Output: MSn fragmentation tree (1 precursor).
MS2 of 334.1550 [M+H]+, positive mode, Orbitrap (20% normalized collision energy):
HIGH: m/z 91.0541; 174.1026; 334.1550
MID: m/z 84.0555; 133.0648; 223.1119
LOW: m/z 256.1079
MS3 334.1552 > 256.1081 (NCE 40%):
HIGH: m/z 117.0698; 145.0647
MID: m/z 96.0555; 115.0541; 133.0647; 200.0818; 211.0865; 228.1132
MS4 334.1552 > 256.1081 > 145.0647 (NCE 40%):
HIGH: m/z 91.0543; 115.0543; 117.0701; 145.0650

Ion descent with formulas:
C20H20N3O2+ -(C6H6)-> C14H14N3O2+ -(C4H5N3O)-> C10H9O+
1. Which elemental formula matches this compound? C20H19N3O2
2. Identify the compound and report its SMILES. O=C(Nc1cnn(Cc2ccccc2)c1)C1CCOc2ccccc21
